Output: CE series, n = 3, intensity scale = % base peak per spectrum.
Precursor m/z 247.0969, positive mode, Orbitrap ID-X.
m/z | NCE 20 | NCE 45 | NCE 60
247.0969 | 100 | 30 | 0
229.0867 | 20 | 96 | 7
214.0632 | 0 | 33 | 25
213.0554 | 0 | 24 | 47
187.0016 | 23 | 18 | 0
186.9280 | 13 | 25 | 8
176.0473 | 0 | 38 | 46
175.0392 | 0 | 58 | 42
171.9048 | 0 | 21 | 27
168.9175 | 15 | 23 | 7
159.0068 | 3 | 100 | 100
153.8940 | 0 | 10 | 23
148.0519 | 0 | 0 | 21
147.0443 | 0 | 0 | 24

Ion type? [M+H]+
For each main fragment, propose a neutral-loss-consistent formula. 229.0867 C14H13O3+, 214.0632 C13H10O3+, 213.0554 C13H9O3+, 176.0473 C10H8O3+, 175.0392 C10H7O3+, 148.0519 C9H8O2+, 147.0443 C9H7O2+
Elemental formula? C14H14O4
Can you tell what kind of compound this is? Phenylpropanoids and polyketides > Coumarins and derivatives > Pyranocoumarins
Assigned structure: CC1(C)Oc2cc3oc(=O)ccc3cc2CC1O
Common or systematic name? Decursinol
What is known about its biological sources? Angelica gigas, Phlojodicarpus villosus
